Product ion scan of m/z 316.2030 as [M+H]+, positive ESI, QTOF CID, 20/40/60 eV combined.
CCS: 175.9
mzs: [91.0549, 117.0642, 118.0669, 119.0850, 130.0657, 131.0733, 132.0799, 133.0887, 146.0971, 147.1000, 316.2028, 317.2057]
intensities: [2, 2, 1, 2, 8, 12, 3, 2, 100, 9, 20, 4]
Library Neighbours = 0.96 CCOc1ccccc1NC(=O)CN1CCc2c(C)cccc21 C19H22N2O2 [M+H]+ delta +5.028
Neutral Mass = 315.1947
Formula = C18H25N3O2
Fragments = 146.0971 C10H12N+; 131.0733 C9H9N+; 130.0657 C9H8N+
Smiles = CC(=O)NC1CCCN(C(=O)CN2CCc3cccc(C)c32)C1
